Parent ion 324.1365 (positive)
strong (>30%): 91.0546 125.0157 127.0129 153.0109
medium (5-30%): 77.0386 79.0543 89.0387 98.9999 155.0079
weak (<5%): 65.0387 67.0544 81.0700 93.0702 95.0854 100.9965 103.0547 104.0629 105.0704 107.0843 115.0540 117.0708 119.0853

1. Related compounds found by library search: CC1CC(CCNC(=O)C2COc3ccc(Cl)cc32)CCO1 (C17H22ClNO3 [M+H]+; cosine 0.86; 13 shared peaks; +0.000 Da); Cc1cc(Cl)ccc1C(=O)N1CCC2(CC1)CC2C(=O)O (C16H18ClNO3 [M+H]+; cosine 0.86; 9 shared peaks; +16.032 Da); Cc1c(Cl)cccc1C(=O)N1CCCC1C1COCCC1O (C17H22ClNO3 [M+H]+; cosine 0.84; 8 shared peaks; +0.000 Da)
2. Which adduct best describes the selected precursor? [M+H]+
3. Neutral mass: 323.1288
4. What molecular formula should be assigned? C17H22ClNO3
5. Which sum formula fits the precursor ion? C17H23ClNO3+
6. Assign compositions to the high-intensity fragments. 153.0109 C8H6ClO+, 125.0157 C7H6Cl+, 91.0546 C7H7+
7. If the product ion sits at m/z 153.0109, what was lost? C9H17NO2
8. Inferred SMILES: Cc1cc(Cl)ccc1C(=O)NCC12CCC(CO)(CC1)OC2
9. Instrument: Bruker timsTOF Pro 2
10. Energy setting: 60 eV
11. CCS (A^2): 181.7
